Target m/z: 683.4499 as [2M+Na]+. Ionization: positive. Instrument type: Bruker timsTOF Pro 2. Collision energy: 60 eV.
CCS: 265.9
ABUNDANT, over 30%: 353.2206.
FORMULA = C20H30N2O2
